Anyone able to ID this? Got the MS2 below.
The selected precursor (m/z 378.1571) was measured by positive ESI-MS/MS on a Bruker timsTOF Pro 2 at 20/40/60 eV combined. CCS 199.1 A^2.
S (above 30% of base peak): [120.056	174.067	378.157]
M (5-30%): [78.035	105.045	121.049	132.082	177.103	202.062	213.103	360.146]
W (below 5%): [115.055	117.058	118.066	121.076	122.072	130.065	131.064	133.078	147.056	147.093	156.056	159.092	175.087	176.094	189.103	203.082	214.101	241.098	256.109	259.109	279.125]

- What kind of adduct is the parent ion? [M+H]+
- Chemical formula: C20H19N5O3
- Canonical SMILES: O=C(CCc1nc(-c2ccccn2)no1)Nc1ccc2c(c1)CCCC(=O)N2
